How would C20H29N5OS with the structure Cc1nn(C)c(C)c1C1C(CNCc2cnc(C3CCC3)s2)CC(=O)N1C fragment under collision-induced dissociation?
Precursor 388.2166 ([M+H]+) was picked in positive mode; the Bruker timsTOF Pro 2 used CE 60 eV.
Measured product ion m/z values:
m/e: 91.055,108.081,118.066,119.073,124.022,125.030,135.027,135.092,149.108,152.053,153.048,208.145
Intensity: 15,15,32,20,100,29,30,37,90,25,28,21
Ion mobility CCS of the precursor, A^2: 193.6
